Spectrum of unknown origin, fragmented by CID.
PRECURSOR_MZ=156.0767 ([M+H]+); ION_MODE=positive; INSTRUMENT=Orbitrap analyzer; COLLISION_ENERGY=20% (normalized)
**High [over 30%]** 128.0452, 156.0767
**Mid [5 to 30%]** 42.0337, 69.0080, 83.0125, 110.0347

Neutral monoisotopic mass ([M+H]+): 156.0767 - 1.0073 = 155.0694 Da
Restricting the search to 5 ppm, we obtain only C6H9N3O2 (deviation -0.3 ppm, RDBE 4).
Main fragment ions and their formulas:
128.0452 C4H6N3O2+, loss of ethylene (C2H4)
110.0347 C4H4N3O+, loss of C2H6O
Fragment-to-structure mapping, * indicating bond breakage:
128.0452 *n1nnc(C)c1C(=O)O
110.0347 *C(=O)c1c(C)nnn1*
Answer: 1-ethyl-4-methyl-1H-1,2,3-triazole-5-carboxylic acid; C6H9N3O2; CCn1nnc(C)c1C(=O)O
